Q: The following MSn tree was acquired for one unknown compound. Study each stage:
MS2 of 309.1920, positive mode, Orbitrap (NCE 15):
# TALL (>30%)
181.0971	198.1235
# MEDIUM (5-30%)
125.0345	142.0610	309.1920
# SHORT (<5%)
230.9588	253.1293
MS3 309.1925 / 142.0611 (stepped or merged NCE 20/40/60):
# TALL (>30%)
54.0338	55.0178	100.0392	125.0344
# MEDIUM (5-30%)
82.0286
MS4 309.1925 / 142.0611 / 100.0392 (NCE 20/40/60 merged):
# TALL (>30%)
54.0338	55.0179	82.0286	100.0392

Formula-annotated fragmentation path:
C15H25N4O3+, minus C10H17NO gives C5H8N3O2+, minus CH2N2 gives C4H6NO2+
Q: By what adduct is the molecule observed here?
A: [M+H]+
Q: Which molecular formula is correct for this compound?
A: C15H24N4O3
Q: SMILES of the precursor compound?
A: CC(C)(C)n1cc(CNC(=O)NCC2CCC2)c(=O)[nH]c1=O
